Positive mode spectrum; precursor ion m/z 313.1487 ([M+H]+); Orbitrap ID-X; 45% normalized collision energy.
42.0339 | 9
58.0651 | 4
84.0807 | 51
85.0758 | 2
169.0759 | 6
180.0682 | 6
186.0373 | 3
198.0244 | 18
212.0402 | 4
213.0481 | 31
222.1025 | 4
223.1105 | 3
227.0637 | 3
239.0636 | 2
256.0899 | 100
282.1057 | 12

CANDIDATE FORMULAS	C12H23F2N2O3P (0.0 ppm), C17H20N4S (+1.8 ppm), C14H21FN4OS (-1.9 ppm), C15H27Cl2FO (-2.8 ppm); 16 CHNOPSFCl formulas within 5 ppm
FORMULA	C17H20N4S
NEUTRAL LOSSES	CH5N (methylamine) to 282.1057
CLASS	Benzodiazepines
NAME	olanzapine
SMILES	Cc1cc2c(s1)Nc1ccccc1N=C2N1CCN(C)CC1
